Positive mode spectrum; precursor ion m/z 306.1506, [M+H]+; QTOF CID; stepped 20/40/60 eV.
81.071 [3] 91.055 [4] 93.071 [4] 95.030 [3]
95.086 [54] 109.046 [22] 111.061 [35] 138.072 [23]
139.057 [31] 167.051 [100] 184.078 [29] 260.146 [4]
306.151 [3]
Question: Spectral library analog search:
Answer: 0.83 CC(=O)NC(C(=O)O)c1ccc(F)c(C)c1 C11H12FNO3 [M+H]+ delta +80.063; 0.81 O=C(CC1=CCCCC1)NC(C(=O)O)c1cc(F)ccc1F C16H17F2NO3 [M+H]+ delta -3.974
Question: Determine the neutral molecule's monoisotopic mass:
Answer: 305.1427
Question: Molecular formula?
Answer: C17H20FNO3
Question: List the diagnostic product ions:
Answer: 109.046 = fluorobenzyl
Question: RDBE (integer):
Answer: 8
Question: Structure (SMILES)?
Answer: Cc1cc(C(NC(=O)CC2=CCCCC2)C(=O)O)ccc1F
